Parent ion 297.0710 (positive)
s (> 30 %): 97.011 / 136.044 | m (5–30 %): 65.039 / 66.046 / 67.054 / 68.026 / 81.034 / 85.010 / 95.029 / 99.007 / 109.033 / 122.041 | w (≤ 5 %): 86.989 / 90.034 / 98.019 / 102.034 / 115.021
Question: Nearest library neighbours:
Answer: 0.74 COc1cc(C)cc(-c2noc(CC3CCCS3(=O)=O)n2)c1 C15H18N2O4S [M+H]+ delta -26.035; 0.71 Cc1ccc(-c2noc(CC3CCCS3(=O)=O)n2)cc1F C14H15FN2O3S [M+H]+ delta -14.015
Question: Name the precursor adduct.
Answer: [M+H]+
Question: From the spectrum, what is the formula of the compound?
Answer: C13H13FN2O3S
Question: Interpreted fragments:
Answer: 109.033 C3H9O2S+; 95.029 C6H4F+; 85.010 C4H5S+; 67.054 C5H7+; 66.046 C5H6+
Question: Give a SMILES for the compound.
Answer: O=S1(=O)CCCC1Cc1nc(-c2ccccc2F)no1
Question: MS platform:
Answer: Bruker timsTOF Pro 2
Question: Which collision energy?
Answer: 60 eV
Question: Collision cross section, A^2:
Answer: 158.4
